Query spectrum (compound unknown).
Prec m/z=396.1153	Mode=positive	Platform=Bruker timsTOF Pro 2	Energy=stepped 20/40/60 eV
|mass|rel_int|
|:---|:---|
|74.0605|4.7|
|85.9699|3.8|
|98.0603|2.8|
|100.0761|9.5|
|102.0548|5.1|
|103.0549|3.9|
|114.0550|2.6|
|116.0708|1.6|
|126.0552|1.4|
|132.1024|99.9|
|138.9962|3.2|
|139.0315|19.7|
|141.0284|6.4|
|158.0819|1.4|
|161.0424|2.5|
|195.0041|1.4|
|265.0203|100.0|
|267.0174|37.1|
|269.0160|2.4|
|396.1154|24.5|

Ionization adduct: [M+H]+
What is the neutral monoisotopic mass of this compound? 395.1070
What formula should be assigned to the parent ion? C18H23ClN3O3S+
Major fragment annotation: 265.0203 C12H10ClN2OS+, 139.0315 C8H8Cl+, 132.1024 C6H14NO2+, 102.0548 C4H8NO2+, 100.0761 C5H10NO+
m/z 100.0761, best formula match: C5H10NO+
Precursor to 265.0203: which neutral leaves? C6H13NO2
Which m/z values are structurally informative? 100.0761 = methylene-morpholinium
Formula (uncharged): C18H22ClN3O3S
How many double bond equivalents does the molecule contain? 9
What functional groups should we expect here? methoxy, urea, benzene ring, morpholine, thiazole, aryl chloride
SMILES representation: COCC1CN(C(=O)Nc2ncc(Cc3ccc(C)c(Cl)c3)s2)CCO1
